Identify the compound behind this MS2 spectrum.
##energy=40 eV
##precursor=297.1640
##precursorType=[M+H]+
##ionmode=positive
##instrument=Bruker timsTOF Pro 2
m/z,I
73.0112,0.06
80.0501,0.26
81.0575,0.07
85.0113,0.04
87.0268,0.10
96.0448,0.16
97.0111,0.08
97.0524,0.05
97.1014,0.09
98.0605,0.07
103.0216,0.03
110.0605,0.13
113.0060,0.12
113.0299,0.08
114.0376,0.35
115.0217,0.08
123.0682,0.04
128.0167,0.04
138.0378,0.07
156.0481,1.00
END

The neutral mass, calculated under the [M+H]+ assumption, is 297.1640 - 1.0073 = 296.1567 Da.
Note: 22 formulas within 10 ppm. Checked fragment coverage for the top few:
C12H25FN2O3S -0.9 ppm, 35%
C15H24N2O2S +3.0 ppm, 100%
C8H21FN8OS +8.2 ppm, 98%
C10H22F2N6S -9.3 ppm, 39%
Candidate C15H24N2O2S preferred (+3.0 ppm, RDBE 5); candidates such as C8H21FN8OS achieve the same coverage only with more heteroatom kinds.
Going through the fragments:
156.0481 C7H10NOS+, loss of C8H15NO
114.0376 C5H8NS+, loss of C10H17NO2
113.0060 C5H5OS+, loss of C10H20N2O
110.0605 C6H8NO+, loss of C9H17NOS
96.0448 C5H6NO+, loss of C10H19NOS
87.0268 C4H7S+, loss of C11H18N2O2
80.0501 C5H6N+, loss of C10H19NO2S
The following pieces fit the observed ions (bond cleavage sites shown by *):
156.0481 *C(C)SCc1cc(C)on1
96.0448 *Cc1cc(C)on1
Correct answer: Cc1cc(CSC(C)C(=O)NCC2CCCCC2)no1 with formula C15H24N2O2S
Note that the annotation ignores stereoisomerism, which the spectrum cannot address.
